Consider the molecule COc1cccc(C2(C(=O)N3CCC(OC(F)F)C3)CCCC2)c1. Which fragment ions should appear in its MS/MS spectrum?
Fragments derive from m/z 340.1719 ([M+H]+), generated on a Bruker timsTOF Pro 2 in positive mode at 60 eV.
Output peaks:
77.039 [5] [C6H5+] 91.055 [21] [C7H7+] 121.065 [100] [C8H9O+]
